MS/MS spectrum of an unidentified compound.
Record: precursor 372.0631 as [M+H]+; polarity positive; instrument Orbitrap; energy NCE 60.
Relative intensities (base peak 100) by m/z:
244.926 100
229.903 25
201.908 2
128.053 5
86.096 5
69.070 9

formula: C16H22BrNO2S
smiles: COc1cc(C(=S)N2CCCCC2)cc(Br)c1OC(C)C
